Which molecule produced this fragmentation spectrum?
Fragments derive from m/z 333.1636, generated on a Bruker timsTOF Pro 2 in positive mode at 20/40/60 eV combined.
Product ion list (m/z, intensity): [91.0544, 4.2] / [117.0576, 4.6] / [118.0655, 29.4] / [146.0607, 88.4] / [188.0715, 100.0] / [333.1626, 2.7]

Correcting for [M+H]+, the parent compound comes out at 333.1636 - 1.0073 = 332.1563 Da.
Elemental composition C18H24N2O2S (+1.4 ppm, RDBE 8), picked from 51 formulas within 10 ppm.
Assign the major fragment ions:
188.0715 C11H10NO2+, loss of C7H15NS
146.0607 C9H8NO+, loss of C9H17NOS
118.0655 C8H8N+, loss of C10H17NO2S
117.0576 C8H7N+, loss of C10H18NO2S
91.0544 C7H7+, loss of C11H18N2O2S; benzyl/tropylium
Proposed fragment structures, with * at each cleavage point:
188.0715 *C(=O)c1ccc2c(c1)CCN2C(C)=O
118.0655 *c1ccc2c(c1)CCN2*
117.0576 *c1ccc2c(c1)CCN2*
Annotation: CCSC1CCCC1NC(=O)c1ccc2c(c1)CCN2C(C)=O, C18H24N2O2S
